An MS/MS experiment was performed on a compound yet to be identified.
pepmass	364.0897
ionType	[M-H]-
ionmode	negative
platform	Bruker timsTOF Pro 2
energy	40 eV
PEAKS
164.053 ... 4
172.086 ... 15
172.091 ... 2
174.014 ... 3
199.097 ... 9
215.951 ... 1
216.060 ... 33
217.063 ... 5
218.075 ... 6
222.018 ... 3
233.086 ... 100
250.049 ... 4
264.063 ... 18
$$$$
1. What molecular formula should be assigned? C15H19N5O2S2
2. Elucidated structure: CNC(=O)NC(=O)CSc1nc(N)c2c3c(sc2n1)CC(C)CC3
